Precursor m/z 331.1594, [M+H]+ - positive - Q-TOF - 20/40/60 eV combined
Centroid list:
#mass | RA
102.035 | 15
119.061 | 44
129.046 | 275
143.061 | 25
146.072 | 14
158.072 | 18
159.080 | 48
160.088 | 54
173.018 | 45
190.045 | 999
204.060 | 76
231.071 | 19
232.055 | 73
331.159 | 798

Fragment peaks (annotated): 232.055 C11H10N3OS+; 204.060 C10H10N3S+; 190.045 C9H8N3S+; 160.088 C9H10N3+; 129.046 C8H5N2+. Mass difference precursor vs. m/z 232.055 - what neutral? C6H13N. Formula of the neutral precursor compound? C17H22N4OS. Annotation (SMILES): Nc1nc(CSCC(=O)NC2CCCCC2)nc2ccccc12.
